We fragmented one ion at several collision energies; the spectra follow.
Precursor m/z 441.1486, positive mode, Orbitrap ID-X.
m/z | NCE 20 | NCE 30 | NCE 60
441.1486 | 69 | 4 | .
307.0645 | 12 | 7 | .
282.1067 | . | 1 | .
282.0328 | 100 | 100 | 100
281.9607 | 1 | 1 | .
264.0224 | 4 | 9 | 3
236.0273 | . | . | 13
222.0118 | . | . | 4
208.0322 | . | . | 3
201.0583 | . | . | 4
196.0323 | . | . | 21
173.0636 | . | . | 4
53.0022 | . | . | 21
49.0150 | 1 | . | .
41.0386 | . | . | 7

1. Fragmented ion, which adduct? [M+H]+
2. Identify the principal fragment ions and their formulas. 307.0645 C15H13ClFN2O2+; 236.0273 C12H8ClFNO+; 196.0323 C10H8ClFN+; 53.0022 C3HO+
3. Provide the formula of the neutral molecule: C23H22ClFN4O2
4. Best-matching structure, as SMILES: Cc1ccncc1N1CCN(C(=O)c2cn(C3CC3)c3cc(Cl)c(F)cc3c2=O)CC1
